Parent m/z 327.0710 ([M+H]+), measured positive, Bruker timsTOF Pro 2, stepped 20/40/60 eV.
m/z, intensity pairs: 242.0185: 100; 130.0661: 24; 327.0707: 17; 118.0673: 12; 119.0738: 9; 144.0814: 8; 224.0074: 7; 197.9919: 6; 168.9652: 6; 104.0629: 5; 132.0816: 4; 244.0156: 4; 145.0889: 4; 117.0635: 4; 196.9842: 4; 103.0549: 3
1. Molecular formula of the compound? C14H19BrN2O2
2. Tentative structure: CC(C)NC(=O)N1CCOC(c2ccccc2Br)C1
